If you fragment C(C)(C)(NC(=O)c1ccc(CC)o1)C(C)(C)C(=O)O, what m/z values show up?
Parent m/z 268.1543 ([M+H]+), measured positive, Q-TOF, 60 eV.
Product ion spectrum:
65.0389;4.2%, 67.0546;8.6%, 77.0385;2.0%, 80.0258;3.5%, 83.0859;3.3%, 108.0211;9.6%, 123.0449;100.0%
CCS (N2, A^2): 161.0
